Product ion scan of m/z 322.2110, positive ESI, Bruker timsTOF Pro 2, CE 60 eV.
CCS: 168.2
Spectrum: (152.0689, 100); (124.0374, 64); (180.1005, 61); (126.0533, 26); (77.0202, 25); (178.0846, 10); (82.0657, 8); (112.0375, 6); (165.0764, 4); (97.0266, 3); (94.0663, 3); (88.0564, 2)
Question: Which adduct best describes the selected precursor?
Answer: [M+H]+
Question: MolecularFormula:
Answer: C15H26F3N3O
Question: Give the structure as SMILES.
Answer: C1CC(NC2CCCCC2C(N)=O)CCN1CCC(F)(F)F
